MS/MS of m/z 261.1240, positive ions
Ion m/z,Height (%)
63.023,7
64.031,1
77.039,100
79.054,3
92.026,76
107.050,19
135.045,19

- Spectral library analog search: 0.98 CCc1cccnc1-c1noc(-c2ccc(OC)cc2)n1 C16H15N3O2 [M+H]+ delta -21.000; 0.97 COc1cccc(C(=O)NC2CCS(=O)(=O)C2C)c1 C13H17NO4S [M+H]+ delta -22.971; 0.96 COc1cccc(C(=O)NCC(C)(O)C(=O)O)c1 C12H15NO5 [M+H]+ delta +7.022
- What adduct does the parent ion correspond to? [M+H]+
- Determine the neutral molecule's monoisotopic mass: 260.1161
- Which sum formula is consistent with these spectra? C14H16N2O3
- Key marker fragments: 135.045 = methylenedioxybenzyl or methoxybenzoyl; 77.039 = phenyl
- Structure, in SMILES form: COc1ccc(C(=O)N(C)Cc2cc(C)on2)cc1
- Putative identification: 4-methoxy-N-methyl-N-[(5-methyl-1,2-oxazol-3-yl)methyl]benzamide
- Instrument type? Bruker timsTOF Pro 2
- CE: 60 eV
- Collision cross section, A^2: 156.4
